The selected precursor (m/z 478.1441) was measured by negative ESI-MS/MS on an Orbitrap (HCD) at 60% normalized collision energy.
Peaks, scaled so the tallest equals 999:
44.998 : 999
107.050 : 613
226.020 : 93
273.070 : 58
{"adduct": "[M+HCOO]-", "neutral_mass": "433.1460", "formula": "C24H23N3O3S", "precursor_ion": "C25H24N3O5S-", "fragments": "273.070 C14H13N2O2S-, 107.050 C7H7O-", "smiles": "CCN1C(=O)c2cccnc2Sc2cc(CNC(=O)COc3cccc(C)c3)ccc21", "name": "N-[(6-ETHYL-5-OXO-5,6-DIHYDROPYRIDO[2,3-B][1,5]BENZOTHIAZEPIN-9-YL)METHYL]-2-(3-METHYLPHENOXY)ACETAMIDE"}
